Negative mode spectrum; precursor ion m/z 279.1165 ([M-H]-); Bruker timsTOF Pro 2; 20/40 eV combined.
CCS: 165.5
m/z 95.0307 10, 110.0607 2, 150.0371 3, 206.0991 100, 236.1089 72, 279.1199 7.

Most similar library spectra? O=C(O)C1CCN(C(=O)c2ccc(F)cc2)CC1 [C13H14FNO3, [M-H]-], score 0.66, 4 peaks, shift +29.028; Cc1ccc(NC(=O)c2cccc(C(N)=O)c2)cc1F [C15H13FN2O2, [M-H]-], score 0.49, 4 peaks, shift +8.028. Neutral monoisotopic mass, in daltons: 280.1223. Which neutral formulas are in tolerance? C12H22FO4P (-0.7 ppm), C14H20N2O2S (-2.8 ppm), C14H17F5 (-4.5 ppm), C14H17FN2O3 (+5.2 ppm); 26 CHNOPSFCl formulas within 10 ppm. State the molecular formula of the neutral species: C14H17FN2O3. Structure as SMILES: C1OCCCC1C(=O)NC(C(N)=O)c1ccc(F)cc1. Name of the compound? 2-(4-fluorophenyl)-2-[(oxan-3-yl)formamido]acetamide.
